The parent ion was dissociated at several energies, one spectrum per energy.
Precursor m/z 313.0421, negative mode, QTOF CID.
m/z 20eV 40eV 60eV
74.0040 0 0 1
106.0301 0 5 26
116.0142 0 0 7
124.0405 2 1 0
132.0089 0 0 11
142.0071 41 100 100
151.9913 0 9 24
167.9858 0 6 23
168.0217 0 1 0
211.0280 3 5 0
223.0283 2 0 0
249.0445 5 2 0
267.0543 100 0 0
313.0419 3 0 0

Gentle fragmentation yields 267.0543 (C12H12ClN2O3-) as the main ion, while stronger fragmentation makes 142.0071 (C6H5ClNO-) the main ion.
- What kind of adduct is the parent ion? [M-H]-
- Proposed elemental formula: C13H15ClN2O3S
- Molecular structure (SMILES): CCC(=O)N1CSCC1C(=O)Nc1cc(Cl)ccc1O
